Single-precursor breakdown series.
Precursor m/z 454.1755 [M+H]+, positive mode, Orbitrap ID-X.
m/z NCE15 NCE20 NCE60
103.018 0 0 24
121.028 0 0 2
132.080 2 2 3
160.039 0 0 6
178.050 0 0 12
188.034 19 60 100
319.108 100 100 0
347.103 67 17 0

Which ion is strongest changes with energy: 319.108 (C19H15N2O3+) at the low end, 188.034 (C10H6NO3+) at the high end.
Top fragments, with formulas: 347.103 C20H15N2O4+; 319.108 C19H15N2O3+; 188.034 C10H6NO3+; 103.018 C7H3O+
Neutral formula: C27H23N3O4
SMILES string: Cc1ccccc1NC(=O)C1CCc2ccccc2N1C(=O)c1ccc2c(c1)C(=O)N(C)C2=O
